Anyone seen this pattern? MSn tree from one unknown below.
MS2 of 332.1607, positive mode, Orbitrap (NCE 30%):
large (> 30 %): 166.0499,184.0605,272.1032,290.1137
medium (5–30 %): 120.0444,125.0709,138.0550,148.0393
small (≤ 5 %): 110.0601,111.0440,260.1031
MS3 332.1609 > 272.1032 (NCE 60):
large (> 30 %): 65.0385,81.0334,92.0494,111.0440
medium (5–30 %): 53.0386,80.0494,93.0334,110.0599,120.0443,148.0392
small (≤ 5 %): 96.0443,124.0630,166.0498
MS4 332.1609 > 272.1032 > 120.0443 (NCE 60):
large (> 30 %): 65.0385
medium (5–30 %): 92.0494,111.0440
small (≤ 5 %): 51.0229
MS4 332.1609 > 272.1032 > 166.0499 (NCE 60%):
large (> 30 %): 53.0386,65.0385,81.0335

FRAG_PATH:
C17H22N3O4+ -(C3H8O)-> C14H14N3O3+ -(C7H8N2O2)-> C7H6NO+
C17H22N3O4+ -(C3H8O)-> C14H14N3O3+ -(C6H6N2)-> C8H8NO3+
1. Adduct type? [M+H]+
2. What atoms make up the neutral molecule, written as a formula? C17H21N3O4
3. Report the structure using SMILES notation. CC(C)Oc1cc(CNC(=O)c2ncoc2C2CCCO2)ccn1
